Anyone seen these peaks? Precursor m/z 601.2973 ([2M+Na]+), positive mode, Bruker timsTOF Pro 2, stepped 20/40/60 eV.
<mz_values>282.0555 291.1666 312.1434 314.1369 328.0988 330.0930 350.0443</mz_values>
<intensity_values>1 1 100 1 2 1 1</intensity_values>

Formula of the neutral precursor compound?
C14H19N5O2
Key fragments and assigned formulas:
312.1434 C14H19N5NaO2+
